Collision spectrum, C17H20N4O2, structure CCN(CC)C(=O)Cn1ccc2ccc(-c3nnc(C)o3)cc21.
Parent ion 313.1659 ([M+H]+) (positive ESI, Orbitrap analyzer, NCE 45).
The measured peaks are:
abundant, above 30% of base peak:
212.082
less abundant, 5-30%:
171.055, 257.128
low abundance, below 5%:
143.060
